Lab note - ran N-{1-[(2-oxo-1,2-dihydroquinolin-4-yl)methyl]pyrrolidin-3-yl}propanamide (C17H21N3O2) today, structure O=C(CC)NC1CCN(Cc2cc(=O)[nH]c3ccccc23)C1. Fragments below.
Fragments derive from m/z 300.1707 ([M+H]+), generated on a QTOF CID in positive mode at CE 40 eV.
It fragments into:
| m/z | intensità |
| :-: | :-: |
| 70.0659 | 4 |
| 82.0655 | 13 |
| 128.0501 | 6 |
| 130.0654 | 100 |
| 146.0604 | 26 |
| 158.0603 | 88 |
| 187.0871 | 6 |
| 198.0914 | 9 |
| 199.0886 | 5 |
| 225.1028 | 4 |
| 227.1183 | 41 |
| 244.1443 | 9 |
Ion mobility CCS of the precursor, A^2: 173.1
